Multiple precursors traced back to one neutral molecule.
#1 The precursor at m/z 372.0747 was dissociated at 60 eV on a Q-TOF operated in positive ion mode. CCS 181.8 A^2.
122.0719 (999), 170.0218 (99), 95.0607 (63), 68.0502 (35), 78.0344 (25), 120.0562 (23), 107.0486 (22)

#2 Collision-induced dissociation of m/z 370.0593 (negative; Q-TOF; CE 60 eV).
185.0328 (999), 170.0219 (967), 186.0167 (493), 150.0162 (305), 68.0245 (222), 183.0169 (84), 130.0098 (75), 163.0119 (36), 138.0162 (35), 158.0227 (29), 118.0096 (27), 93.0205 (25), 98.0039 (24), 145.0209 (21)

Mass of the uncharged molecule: 371.0674 from 372.0747 as [M+H]+, 371.0666 from 370.0593 as [M-H]-.
Which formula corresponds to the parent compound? C14H12F3N5O2S
Assigned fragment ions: from the [M-H]- precursor, 170.0219 C8H3F3N-; 150.0162 C8H2F2N-; 130.0098 C8HFN-; 68.0245 C2H2N3-
Molecular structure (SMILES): n1cnc2n1CCCC2NS(=O)(=O)c1ccc(C#N)c(C(F)(F)F)c1
